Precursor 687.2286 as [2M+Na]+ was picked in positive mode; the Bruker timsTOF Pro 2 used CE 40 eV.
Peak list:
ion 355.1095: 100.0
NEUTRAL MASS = 332.1195
FORMULA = C17H20N2O3S
